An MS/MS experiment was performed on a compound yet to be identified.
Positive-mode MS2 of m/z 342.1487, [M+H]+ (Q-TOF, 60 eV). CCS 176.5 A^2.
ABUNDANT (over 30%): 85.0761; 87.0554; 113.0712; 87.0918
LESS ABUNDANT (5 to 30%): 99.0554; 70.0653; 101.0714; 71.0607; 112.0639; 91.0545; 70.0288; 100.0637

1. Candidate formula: C15H23N3O4S
2. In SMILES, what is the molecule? Cc1ccc(OCCNC(=O)N2CCN(S(C)(=O)=O)CC2)cc1
3. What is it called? 4-methanesulfonyl-N-[2-(4-methylphenoxy)ethyl]piperazine-1-carboxamide
